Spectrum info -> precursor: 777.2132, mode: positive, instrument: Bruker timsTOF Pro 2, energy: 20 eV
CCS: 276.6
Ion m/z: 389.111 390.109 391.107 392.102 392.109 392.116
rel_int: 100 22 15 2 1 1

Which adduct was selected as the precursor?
[2M+H]+
Molecular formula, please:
C18H20N4O2S2
